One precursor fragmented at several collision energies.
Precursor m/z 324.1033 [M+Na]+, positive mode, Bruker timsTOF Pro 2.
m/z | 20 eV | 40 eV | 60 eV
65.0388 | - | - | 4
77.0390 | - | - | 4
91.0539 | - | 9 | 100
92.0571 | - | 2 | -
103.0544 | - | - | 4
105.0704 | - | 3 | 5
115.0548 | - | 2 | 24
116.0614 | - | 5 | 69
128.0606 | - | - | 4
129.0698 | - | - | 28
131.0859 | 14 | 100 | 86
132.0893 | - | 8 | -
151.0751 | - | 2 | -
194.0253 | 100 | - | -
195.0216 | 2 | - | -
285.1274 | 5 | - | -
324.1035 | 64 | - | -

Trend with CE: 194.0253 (C7H9NNaO2S+) dominant early, 91.0539 (C7H7+) dominant late.
Fragments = 194.0253 C7H9NNaO2S+; 131.0859 C10H11+; 129.0698 C10H9+; 116.0614 C9H8+; 91.0539 C7H7+
Formula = C17H19NO2S
Smiles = Cc1ccc(S(=O)(=O)NC2CCc3cc(C)ccc32)cc1
